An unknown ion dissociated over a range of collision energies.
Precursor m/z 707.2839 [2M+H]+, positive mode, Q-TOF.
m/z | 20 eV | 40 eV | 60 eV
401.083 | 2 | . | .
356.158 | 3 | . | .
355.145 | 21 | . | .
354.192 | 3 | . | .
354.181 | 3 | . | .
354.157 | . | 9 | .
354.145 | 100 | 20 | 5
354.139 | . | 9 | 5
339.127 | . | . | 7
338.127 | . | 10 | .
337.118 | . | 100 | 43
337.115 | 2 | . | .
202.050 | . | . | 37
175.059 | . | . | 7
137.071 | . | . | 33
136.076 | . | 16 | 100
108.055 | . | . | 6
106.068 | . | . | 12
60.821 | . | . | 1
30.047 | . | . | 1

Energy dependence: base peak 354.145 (C19H20N3O4+) at low CE -> 136.076 (C8H10NO+) at high CE.
fragments	354.145 C19H20N3O4+; 337.118 C19H17N2O4+; 202.050 C11H8NO3+; 137.071 C7H9N2O+; 136.076 C8H10NO+
formula	C19H19N3O4
smiles	COc1cccc(N2CC(C(=O)Nc3ccc(C(N)=O)cc3)CC2=O)c1
